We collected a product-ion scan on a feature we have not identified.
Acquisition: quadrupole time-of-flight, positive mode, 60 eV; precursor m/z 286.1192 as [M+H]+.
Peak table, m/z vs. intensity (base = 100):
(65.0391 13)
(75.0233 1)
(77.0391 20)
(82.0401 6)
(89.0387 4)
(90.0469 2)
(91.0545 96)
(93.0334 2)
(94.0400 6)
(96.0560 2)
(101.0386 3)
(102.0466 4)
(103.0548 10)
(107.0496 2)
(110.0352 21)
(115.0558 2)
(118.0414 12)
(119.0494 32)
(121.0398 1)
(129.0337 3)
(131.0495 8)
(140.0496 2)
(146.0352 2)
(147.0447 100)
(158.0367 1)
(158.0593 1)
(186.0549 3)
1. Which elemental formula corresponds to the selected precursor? C15H16N3O3+
2. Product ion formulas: 147.0447 C9H7O2+, 119.0494 C8H7O+, 118.0414 C6H4N3+, 110.0352 C4H4N3O+, 103.0548 C8H7+, 91.0545 C7H7+, 77.0391 C6H5+, 65.0391 C5H5+
3. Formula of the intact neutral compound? C15H15N3O3
4. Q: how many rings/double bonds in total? 10
5. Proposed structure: CCOc1ccc2c(c1)C=C(C(=O)Nc1cn[nH]c1)CO2
